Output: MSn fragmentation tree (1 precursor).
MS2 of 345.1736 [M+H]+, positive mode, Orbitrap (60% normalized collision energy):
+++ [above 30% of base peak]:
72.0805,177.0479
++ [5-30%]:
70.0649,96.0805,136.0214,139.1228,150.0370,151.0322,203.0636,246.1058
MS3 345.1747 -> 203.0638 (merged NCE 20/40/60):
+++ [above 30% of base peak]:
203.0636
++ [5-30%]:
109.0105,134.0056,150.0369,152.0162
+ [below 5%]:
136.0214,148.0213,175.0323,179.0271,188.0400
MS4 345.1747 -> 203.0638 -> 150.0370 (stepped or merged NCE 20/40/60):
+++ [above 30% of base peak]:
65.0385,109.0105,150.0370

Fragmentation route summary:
C18H25N4OS+ -(C7H14N2O)-> C11H11N2S+ -(C3H3N)-> C8H8NS+
1. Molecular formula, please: C18H24N4OS
2. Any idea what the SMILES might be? c1ccc2sc(N3CCN(C4CCN(C(C)C)C4=O)CC3)nc2c1
